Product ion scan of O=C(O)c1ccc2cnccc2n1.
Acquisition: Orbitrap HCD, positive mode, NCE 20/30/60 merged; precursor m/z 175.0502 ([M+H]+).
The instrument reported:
#m/z	Height	Annotation
131.060	1.00	C8H7N2+
147.055	0.48	C8H7N2O+
175.050	0.34	C9H7N2O2+
96.044	0.31
104.049	0.22
129.044	0.20	C8H5N2+
78.033	0.07
102.033	0.07
